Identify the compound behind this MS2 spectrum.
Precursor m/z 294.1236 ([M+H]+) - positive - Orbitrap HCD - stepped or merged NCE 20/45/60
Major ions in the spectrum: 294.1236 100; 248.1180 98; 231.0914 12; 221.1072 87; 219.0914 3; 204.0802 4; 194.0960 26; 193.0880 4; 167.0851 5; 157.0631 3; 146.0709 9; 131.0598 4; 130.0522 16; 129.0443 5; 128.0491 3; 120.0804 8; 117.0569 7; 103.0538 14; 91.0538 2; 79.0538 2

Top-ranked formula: C17H15N3O2
Structural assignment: O=C(O)C(Cc1ccccc1)Nc1ncnc2ccccc12
Best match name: 3-phenyl-2-[(quinazolin-4-yl)amino]propanoicacid
